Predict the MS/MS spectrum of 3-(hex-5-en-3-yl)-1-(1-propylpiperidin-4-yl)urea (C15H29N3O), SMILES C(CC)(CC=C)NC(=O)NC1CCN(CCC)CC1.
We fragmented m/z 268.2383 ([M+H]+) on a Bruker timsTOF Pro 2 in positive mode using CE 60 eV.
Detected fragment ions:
abundant (over 30%): 84.081 [C5H10N+] 98.096 [C6H12N+] 126.128 [C8H16N+]
less abundant (5 to 30%): 70.065 [C4H8N+] 72.081 [C4H10N+] 82.065 [C5H8N+] 96.081 [C6H10N+] 111.104 [C7H13N+] 124.112 [C8H14N+]
low abundance (up to 5%): 67.055 [C5H7+] 69.070 [C5H9+]
